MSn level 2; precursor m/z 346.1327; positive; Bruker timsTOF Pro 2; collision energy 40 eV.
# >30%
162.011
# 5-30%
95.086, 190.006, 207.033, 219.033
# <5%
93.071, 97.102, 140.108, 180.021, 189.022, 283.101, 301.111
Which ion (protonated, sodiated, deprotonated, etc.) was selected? [M+H]+
Which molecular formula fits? C18H20ClN3O2
Contained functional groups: amide; benzene ring; pyridine; aryl chloride
SMILES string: NC(=O)C1CCC(CNC(=O)c2ccc3ccc(Cl)cc3n2)CC1
